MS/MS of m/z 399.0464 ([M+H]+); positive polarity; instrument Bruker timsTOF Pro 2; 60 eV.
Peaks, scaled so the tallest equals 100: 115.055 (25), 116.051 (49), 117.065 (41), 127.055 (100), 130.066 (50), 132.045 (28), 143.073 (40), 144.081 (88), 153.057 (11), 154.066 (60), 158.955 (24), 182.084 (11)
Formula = C18H15BrN4O2
Smiles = c1cccc2c1N(C(=O)c1cc(Cn3cc(Br)cn3)on1)CC21CC1
